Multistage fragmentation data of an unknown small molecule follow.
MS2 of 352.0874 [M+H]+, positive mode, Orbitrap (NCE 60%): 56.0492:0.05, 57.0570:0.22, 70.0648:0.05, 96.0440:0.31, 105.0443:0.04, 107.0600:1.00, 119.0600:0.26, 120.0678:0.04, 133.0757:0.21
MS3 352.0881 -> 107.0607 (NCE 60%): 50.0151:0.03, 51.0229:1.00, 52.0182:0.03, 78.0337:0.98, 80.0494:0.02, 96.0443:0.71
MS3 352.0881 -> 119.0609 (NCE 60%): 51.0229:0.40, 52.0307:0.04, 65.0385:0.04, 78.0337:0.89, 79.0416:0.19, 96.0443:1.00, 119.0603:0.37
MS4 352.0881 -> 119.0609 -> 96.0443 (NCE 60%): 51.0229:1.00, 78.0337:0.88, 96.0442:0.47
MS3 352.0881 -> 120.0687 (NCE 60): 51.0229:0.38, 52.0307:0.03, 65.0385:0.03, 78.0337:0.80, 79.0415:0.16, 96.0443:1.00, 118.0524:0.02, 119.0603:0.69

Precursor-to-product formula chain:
C16H19ClN3O2S+ -(C10H12ClNO2S)-> C6H7N2+
C16H19ClN3O2S+ -(C9H12ClNO2S)-> C7H7N2+
C16H19ClN3O2S+ -(C9H11ClNO2S)-> C7H8N2+
Molecular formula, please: C16H18ClN3O2S
Write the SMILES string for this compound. N1(c2ccccn2)CC(N(C)S(=O)(=O)c2cccc(Cl)c2C)C1
